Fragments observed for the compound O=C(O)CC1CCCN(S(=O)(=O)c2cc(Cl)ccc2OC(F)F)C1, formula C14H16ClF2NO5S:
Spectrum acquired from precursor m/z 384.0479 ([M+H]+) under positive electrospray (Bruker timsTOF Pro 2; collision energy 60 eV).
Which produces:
strong (>30%): 128.9910 144.9859 173.9890
medium (5-30%): 79.0549 82.0656 83.0734 96.0814 97.9920 99.0000 108.9846 113.0204 116.9909 125.9874 140.0034 142.9902 156.9976
